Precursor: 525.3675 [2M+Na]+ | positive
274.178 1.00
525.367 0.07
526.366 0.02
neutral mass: 251.1885
formula: C15H25NO2
fragments: 274.178 C15H25NNaO2+
rdbe: 4
instrument: Bruker timsTOF Pro 2
collision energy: 20 eV
ccs: 235.0
